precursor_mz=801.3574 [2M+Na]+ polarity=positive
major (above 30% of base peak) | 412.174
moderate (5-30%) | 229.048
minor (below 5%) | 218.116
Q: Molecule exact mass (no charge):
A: 389.1838
Q: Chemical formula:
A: C21H27NO6
Q: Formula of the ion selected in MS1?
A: C42H54N2NaO12+
Q: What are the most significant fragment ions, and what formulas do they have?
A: 412.174 C21H27NNaO6+, 229.048 C11H10NaO4+
Q: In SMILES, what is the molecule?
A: c12c(O)c(CC=C(C)CCC(=O)N3CC(C)(O)C3)c(OC)c(C)c1COC2=O
Q: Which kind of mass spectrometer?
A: Bruker timsTOF Pro 2
Q: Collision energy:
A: 60 eV
Q: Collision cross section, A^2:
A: 272.3
